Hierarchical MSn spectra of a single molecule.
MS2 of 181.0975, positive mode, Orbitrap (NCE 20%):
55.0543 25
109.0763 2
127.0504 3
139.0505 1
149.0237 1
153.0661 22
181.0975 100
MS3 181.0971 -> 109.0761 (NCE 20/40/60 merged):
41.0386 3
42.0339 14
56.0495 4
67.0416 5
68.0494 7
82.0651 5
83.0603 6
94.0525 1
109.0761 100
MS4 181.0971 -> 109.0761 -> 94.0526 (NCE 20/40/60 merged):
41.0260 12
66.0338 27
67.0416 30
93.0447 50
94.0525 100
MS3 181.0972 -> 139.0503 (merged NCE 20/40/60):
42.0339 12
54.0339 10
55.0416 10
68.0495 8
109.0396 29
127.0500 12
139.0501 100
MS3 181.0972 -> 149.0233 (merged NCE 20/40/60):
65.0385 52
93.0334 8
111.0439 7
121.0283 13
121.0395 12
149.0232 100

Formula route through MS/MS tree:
C9H13N2O2+ -(C3H4O2)-> C6H9N2+ -(CH3)-> C5H6N2+
C9H13N2O2+ -(C3H6)-> C6H7N2O2+
adduct	[M+H]+
formula	C9H12N2O2
smiles	Cn1ncc(C2CCC2)c1C(=O)O
